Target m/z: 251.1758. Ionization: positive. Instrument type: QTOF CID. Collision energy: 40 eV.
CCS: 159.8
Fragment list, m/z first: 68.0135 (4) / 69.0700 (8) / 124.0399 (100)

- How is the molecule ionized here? [M+H]+
- Candidate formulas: C14H22N2O2 (+1.6 ppm), C11H23FN2O3 (-3.0 ppm), C9H23ClN6 (+5.0 ppm), C13H27ClO2 (-5.7 ppm); 7 CHNOPSFCl formulas within 10 ppm
- Molecular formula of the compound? C14H22N2O2
- Present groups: amide
- Identify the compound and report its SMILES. CCc1ocnc1C(=O)NC1CCCC(C)CC1
